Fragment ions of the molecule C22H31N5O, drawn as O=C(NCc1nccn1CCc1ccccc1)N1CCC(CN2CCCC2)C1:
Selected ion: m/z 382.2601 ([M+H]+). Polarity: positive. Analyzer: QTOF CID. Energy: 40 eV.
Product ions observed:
84.082 15 C5H10N+
105.071 63 C8H9+
155.155 50 C9H19N2+
185.108 44 C12H13N2+
228.114 100 C13H14N3O+
Collision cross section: 189.9
